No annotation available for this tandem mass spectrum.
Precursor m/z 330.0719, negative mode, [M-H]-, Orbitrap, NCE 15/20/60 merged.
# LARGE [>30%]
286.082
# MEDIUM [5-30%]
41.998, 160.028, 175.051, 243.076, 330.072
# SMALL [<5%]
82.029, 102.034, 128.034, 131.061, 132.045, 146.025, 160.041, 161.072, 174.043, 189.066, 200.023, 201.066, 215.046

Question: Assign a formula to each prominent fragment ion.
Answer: 286.082 C14H12N3O4-, 175.051 C9H7N2O2-, 41.998 CNO-
Question: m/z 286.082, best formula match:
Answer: C14H12N3O4-
Question: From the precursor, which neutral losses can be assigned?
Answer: CO2 (carbon dioxide) to 286.082
Question: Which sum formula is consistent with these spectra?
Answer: C15H13N3O6
Question: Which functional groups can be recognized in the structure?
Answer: carboxylic acid; imide; aniline nitrogen; benzene ring
Question: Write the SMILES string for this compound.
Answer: C1CC(N2C(=O)c3cccc(NCC(=O)O)c3C2=O)C(=O)NC1=O
Question: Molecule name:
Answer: Thalidomide-NH-CH2-COOH
